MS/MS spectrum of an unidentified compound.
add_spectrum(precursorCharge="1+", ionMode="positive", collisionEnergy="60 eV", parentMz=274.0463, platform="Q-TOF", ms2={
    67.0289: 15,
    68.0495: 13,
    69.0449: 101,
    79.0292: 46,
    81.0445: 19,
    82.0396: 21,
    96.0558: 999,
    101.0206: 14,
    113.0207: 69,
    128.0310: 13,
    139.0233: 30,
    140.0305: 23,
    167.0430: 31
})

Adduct [M+H]+ -> M = 274.0463 - 1.0073 = 273.0390 Da
Mass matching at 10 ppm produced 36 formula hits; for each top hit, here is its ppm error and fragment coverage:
C12H7N3O5 +1.7 ppm, 98%
C10H9F2N3O2S +2.5 ppm, 100%
C9H8FN3O6 -2.5 ppm, 100%
C7H8ClN7O3 +4.8 ppm, 100%
C10H12FN3OS2 -5.7 ppm, 99%
C10H9F2N3O2S or C9H8FN3O6? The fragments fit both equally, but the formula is C10H9F2N3O2S (+2.5 ppm, RDBE 7).
Diagnostic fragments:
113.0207 C6H3F2+, loss of C4H7N3O2S
96.0558 C4H6N3+, loss of C6H4F2O2S
79.0292 C4H3N2+, loss of C6H7F2NO2S
69.0449 C3H5N2+, loss of C7H5F2NO2S
Substructures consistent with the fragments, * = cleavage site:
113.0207 *c1ccc(F)c(F)c1
96.0558 *Nc1ccn(C)n1
79.0292 *c1ccn(C)n1
69.0449 *c1ccn(*)n1
Annotated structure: 3,4-difluoro-N-(1-methyl-1H-pyrazol-3-yl)benzene-1-sulfonamide (C10H9F2N3O2S), Cn1ccc(NS(=O)(=O)c2ccc(F)c(F)c2)n1
